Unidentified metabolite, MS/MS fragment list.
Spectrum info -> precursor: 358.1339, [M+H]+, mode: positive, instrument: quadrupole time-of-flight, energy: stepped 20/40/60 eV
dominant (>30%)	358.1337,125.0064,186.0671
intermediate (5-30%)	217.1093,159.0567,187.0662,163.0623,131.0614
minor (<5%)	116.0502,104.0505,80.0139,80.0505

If [M+H]+ is correct, the neutral compound is 358.1339 - 1.0073 = 357.1266 Da.
Elemental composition C17H19N5O2S (+1.9 ppm, RDBE 11), picked from 77 formulas within 10 ppm.
The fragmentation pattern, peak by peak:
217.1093 C11H13N4O+, loss of C6H7NOS
186.0671 C10H8N3O+, loss of C7H12N2OS
163.0623 C7H7N4O+, loss of C10H13NOS
125.0064 C6H5OS+, loss of C11H15N5O
80.0505 C5H6N+, loss of C12H14N4O2S
Q: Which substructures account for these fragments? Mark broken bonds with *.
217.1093 *C1CCN(c2ncnc3onc(C)c23)CC1
125.0064 *C(=O)c1ccc(C)s1
80.0505 *C1CCN(*)CC1
This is 5-methyl-N-(1-{3-methyl-[1,2]oxazolo[5,4-d]pyrimidin-4-yl}piperidin-4-yl)thiophene-2-carboxamide (C17H19N5O2S): C1CN(c2ncnc3onc(C)c23)CCC1NC(=O)c1ccc(C)s1
